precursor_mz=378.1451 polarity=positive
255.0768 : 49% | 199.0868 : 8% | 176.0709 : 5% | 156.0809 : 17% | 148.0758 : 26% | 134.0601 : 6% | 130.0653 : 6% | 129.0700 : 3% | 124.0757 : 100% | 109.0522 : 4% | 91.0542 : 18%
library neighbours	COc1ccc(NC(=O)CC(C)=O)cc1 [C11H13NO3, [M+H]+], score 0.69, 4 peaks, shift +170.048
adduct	[M+H]+
candidate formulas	C21H19N3O4 (+0.7 ppm), C15H25Cl2N5O2 (-1.9 ppm), C13H29ClNO7P (+2.1 ppm); 52 CHNOPSFCl formulas within 5 ppm
formula	C21H19N3O4
fragments	255.0768 C14H11N2O3+, 199.0868 C12H11N2O+, 176.0709 C10H10NO2+, 148.0758 C9H10NO+, 134.0601 C8H8NO+, 130.0653 C9H8N+, 124.0757 C7H10NO+, 91.0542 C7H7+
diagnostic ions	91.0542 = benzyl/tropylium
rdbe	14
smiles	CN1C(=O)C(NC(=O)c2cc(Cc3ccccc3)on2)COc2ccccc21
instrument	Orbitrap ID-X
collision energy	NCE 30%
